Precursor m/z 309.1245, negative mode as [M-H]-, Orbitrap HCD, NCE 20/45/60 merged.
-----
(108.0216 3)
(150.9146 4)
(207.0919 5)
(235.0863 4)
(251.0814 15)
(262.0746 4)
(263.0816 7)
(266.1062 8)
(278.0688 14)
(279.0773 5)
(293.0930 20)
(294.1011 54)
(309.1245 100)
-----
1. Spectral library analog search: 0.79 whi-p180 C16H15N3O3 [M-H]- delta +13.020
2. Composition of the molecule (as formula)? C18H18N2O3
3. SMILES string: COc1ccc(-c2n[nH]c(C)c2-c2ccccc2OC)c(O)c1
